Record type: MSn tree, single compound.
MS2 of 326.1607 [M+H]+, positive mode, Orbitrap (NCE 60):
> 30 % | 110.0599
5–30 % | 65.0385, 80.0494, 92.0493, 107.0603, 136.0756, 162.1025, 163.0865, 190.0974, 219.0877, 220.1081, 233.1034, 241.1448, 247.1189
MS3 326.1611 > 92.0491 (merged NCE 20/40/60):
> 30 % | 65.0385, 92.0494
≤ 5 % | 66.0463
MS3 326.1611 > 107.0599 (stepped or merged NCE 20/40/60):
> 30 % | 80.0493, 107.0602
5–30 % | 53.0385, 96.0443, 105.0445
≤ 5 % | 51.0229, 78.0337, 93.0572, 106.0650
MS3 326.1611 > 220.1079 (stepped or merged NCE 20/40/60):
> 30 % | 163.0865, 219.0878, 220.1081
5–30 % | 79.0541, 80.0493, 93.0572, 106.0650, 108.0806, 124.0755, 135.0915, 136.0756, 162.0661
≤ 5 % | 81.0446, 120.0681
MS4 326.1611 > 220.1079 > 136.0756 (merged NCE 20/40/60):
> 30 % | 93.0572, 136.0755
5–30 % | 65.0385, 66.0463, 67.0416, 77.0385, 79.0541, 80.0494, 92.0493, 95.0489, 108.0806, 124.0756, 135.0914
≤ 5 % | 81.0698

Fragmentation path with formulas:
C17H20N5O2+ -(C11H14N4O2)-> C6H6N+
C17H20N5O2+ -(C11H13N3O2)-> C6H7N2+
C17H20N5O2+ -(C6H6N2)-> C11H14N3O2+
Q: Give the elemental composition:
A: C17H19N5O2
Q: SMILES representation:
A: CCc1cnc2c(c1NCc1ccccn1)c(=O)n(C)c(=O)n2C
